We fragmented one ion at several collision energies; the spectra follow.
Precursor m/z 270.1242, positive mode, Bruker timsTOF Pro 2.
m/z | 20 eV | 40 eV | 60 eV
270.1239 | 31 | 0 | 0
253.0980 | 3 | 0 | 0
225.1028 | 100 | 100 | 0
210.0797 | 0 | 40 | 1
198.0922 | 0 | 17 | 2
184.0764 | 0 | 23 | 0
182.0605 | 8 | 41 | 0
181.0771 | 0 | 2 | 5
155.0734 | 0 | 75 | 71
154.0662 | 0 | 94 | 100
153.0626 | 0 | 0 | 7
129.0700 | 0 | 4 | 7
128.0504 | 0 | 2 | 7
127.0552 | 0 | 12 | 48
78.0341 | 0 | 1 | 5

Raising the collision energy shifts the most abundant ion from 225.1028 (C14H13N2O+) to 154.0662 (C11H8N+).
{"adduct": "[M+H]+", "fragments": "225.1028 C14H13N2O+; 210.0797 C13H10N2O+; 184.0764 C12H10NO+; 182.0605 C12H8NO+; 155.0734 C11H9N+; 154.0662 C11H8N+", "formula": "C15H15N3O2", "smiles": "CC(NC(=O)c1cncc(-c2ccccc2)c1)C(N)=O"}
